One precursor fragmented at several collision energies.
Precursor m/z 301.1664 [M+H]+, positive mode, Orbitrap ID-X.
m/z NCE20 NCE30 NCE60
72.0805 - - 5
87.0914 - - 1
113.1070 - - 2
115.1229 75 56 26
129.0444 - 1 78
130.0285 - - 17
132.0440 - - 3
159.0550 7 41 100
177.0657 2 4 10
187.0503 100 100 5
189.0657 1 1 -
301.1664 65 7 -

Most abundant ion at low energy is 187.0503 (C10H7N2O2+); at high energy it is 159.0550 (C9H7N2O+).
1. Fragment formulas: 187.0503 C10H7N2O2+, 159.0550 C9H7N2O+, 130.0285 C8H4NO+, 129.0444 C8H5N2+, 115.1229 C6H15N2+
2. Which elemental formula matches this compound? C16H20N4O2
3. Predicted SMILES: CCN1CCN(C(=O)Cn2cnc3ccccc3c2=O)CC1
4. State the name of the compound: 3-(2-(4-ethylpiperazin-1-yl)-2-oxoethyl)quinazolin-4(3H)-one
